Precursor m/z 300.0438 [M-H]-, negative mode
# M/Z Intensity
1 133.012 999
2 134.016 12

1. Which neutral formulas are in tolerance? C16H12ClNO3 (+1.7 ppm), C14H11N3O3S (-3.4 ppm), C8H16ClN3O5S (+3.8 ppm), C11H12ClF4NO2 (+6.0 ppm), C8H17Cl2N5OS (-6.7 ppm); 57 CHNOPSFCl formulas within 10 ppm
2. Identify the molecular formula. C14H11N3O3S
3. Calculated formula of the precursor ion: C14H10N3O3S-
4. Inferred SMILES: c12ccccc1sc(C(=O)Nc1ccn(CC(=O)O)n1)c2
5. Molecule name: 2-[3-(1-benzothiophene-2-amido)-1H-pyrazol-1-yl]acetic acid
6. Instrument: Bruker timsTOF Pro 2
7. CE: 60 eV
8. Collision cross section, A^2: 169.4
